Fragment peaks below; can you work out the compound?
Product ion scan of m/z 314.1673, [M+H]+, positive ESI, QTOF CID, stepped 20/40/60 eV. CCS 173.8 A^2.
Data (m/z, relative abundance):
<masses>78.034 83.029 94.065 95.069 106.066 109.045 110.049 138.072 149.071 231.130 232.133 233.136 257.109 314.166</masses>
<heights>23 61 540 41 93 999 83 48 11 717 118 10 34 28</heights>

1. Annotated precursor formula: C18H21FN3O+
2. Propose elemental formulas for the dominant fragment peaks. 231.130 C14H16FN2+; 138.072 C8H9FN+; 109.045 C7H6F+; 106.066 C7H8N+; 94.065 C6H8N+
3. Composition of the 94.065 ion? C6H8N+
4. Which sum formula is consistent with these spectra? C18H20FN3O
5. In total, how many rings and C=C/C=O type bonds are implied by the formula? 10
6. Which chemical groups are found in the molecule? urea; benzene ring; pyridine; aryl fluoride
7. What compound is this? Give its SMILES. O=C(NC1CC1)N(CCc1ccccn1)Cc1ccc(F)cc1
8. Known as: 3-cyclopropyl-1-[(4-fluorophenyl)methyl]-1-[2-(pyridin-2-yl)ethyl]urea
